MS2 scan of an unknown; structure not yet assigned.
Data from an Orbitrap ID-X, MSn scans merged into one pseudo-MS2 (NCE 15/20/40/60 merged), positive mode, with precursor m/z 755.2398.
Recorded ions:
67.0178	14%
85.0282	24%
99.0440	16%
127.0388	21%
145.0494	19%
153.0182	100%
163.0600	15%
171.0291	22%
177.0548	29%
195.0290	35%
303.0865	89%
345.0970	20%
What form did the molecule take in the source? [M+H]+
What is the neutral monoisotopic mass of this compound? 754.2320
Can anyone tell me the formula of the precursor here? C34H43O19+
State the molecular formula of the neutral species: C34H42O19
Compound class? Flavonoids / Flavonoid glycosides
Which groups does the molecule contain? carboxylic acid, ester, ketone, phenol, alcohol, methoxy, glycoside
Putative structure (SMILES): COc1cc(C2CC(=O)c3c(O)cc(OC4OC(COC(=O)CC(C)(O)CC(=O)O)C(O)C(O)C4OC4OC(C)C(O)C(O)C4O)cc3O2)ccc1O
